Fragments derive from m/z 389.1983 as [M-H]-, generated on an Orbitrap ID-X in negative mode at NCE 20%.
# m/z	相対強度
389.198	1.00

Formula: C23H26N4O2.
